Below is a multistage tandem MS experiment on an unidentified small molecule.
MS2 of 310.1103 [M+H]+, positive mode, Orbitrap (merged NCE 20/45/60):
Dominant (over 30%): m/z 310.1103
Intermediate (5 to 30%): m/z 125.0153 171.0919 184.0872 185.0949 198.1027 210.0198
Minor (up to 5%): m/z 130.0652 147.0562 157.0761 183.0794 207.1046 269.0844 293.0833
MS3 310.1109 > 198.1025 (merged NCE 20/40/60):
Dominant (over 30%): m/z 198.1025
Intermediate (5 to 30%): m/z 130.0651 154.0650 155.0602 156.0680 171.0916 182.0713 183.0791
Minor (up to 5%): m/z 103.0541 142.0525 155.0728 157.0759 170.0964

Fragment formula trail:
C18H17ClN3+ -(C6H5Cl)-> C12H12N3+
{"formula": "C18H16ClN3", "smiles": "Cc1cc2n(n1)C(c1ccc(Cl)cc1)Nc1c(C)cccc1-2"}
